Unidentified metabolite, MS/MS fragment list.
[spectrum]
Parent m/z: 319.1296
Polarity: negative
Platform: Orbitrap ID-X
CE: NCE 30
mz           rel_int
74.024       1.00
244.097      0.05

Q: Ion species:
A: [M-H]-
Q: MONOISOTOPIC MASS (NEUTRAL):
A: 320.1372
Q: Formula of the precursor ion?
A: C16H19N2O5-
Q: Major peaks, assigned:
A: 244.097 C14H14NO3-; 74.024 C2H4NO2-
Q: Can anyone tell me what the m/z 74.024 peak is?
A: C2H4NO2-
Q: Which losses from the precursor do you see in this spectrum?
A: C2H5NO2 (glycine) to 244.097
Q: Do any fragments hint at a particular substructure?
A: 74.024 = glycinate
Q: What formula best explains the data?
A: C16H20N2O5
Q: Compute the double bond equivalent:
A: 8
Q: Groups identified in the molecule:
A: carboxylic acid; amide; benzene ring
Q: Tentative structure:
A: O=C(O)CNC(=O)Cc1ccc(NC(=O)C2CCCCO2)cc1
